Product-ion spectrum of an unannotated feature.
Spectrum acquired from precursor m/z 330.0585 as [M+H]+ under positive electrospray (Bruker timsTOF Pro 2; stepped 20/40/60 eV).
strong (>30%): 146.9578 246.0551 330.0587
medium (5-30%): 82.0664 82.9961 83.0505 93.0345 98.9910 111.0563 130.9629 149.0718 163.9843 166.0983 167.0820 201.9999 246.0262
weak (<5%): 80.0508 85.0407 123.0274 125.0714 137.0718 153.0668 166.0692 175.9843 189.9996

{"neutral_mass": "329.0504", "precursor_ion": "C12H16N3O4S2+", "fragments": "246.0551 C8H12N3O4S+, 246.0262 C9H12NO3S2+, 167.0820 C8H11N2O2+, 166.0983 C8H12N3O+, 149.0718 C8H9N2O+, 146.9578 C4H3O2S2+, 82.9961 C4H3S+, 82.0664 C5H8N+", "formula": "C12H15N3O4S2", "rdbe": "7", "groups": "sulfonamide, thiophene", "name": "N-{[(2R,5S)-5-(3-methyl-1,2,4-oxadiazol-5-yl)oxolan-2-yl]methyl}thiophene-2-sulfonamide", "smiles": "Cc1noc(C2CCC(CNS(=O)(=O)c3cccs3)O2)n1"}
